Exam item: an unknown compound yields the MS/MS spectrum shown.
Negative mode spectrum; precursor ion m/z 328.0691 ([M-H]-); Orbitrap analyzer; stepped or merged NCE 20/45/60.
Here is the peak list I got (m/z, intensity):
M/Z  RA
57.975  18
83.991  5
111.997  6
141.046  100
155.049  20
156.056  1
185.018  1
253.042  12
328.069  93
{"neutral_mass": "329.0769", "formula": "C15H15N5S2", "rdbe": "11", "smiles": "CCCSCc1nnc2sc(-c3cc4ccccc4[nH]3)nn12"}
